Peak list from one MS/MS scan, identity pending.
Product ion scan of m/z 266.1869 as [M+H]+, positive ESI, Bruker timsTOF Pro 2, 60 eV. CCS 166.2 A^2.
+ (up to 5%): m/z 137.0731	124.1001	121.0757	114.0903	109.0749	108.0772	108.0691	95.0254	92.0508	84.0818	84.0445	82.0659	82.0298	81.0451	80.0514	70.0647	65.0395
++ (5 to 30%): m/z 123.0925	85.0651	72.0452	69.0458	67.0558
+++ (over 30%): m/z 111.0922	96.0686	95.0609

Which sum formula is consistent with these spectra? C14H23N3O2. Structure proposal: CC(C)c1nccn1CCC(=O)NC1CCCOC1.
